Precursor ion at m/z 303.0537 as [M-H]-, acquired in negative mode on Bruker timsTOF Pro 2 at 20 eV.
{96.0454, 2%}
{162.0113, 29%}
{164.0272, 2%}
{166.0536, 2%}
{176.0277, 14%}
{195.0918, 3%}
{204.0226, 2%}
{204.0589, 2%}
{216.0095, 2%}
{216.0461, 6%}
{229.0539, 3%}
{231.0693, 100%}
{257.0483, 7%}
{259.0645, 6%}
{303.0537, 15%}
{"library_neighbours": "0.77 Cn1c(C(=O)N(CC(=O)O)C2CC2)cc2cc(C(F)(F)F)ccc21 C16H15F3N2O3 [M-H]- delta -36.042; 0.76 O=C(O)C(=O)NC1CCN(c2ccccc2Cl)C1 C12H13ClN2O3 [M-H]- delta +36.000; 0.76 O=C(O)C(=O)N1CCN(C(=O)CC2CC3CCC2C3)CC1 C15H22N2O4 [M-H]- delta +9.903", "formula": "C15H13ClN2O3", "fragments": "257.0483 C14H10ClN2O-; 231.0693 C13H12ClN2-; 162.0113 C9H5ClN-", "rdbe": "10", "smiles": "O=C(O)CN(C(=O)c1ccnc2cc(Cl)ccc12)C1CC1"}
